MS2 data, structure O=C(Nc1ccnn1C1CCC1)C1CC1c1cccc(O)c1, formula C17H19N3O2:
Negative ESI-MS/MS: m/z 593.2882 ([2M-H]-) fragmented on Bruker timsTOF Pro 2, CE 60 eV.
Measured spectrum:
108.0561; 2 (C5H6N3-) / 133.0653; 22 (C9H9O-) / 136.0868; 5 (C7H10N3-) / 159.0461; 29 (C10H7O2-) / 242.0947; 9 (C13H12N3O2-) / 268.1087; 40 (C15H14N3O2-) / 296.1408; 100 (C17H18N3O2-)
Collision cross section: 235.7
